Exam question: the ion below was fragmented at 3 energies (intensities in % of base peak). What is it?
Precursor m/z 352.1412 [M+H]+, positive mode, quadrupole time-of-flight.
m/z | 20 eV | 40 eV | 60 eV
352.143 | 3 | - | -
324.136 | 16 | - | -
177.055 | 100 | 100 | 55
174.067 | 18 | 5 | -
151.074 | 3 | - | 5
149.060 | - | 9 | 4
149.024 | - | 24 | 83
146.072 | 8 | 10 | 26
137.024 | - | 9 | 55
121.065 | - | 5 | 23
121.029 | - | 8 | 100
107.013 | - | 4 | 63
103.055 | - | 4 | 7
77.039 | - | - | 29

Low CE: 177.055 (C10H9O3+) most intense. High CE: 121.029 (C7H5O2+) most intense.
Q: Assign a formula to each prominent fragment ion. 177.055 C10H9O3+, 149.024 C8H5O3+, 137.024 C7H5O3+, 121.065 C8H9O+, 121.029 C7H5O2+, 107.013 C6H3O2+, 77.039 C6H5+. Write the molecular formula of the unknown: C18H17N5O3. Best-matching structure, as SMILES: Cc1c(NC(=O)c2ccc3c(c2)OCCCO3)cccc1-n1cnnn1.
